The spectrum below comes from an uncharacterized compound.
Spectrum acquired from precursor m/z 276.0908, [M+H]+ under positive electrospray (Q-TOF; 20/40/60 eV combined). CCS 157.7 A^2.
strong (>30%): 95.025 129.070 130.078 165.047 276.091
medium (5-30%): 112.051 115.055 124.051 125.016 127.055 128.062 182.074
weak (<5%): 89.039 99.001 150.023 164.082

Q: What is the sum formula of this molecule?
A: C14H14ClN3O
Q: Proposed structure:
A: O=C(c1cc[nH]n1)N1CCCC1c1ccccc1Cl
